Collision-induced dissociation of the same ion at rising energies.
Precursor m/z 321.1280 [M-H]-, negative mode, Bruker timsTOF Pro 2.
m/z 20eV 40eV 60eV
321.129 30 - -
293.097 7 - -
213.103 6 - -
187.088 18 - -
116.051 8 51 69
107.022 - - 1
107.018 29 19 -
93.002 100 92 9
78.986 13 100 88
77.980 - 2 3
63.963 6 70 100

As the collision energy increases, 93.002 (C2H5O2S-) gives way to 63.963 (O2S-) as the dominant ion.
Question: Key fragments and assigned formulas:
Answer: 187.088 C11H11N2O-; 116.051 C8H6N-; 107.018 C3H7O2S-; 93.002 C2H5O2S-; 78.986 CH3O2S-; 63.963 O2S-
Question: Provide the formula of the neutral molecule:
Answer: C16H22N2O3S
Question: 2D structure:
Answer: CCS(=O)(=O)CC(C)NC(=O)CCn1ccc2ccccc21
